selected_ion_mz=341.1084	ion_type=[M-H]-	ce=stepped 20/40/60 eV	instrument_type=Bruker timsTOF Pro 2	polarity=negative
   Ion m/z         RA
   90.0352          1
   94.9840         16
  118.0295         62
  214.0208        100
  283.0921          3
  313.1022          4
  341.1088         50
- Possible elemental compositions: C12H22O11 (-1.6 ppm), C17H18N4O2S (+1.8 ppm), C13H24ClFN2O3S (-6.8 ppm), C11H18ClF3N6O (-7.6 ppm), C14H20Cl2N6 (+8.8 ppm); 78 CHNOPSFCl formulas within 10 ppm
- Chemical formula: C17H18N4O2S
- Enter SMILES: n1c(-c2cn(CC3(CC)COC3)nn2)csc1-c1ccccc1O
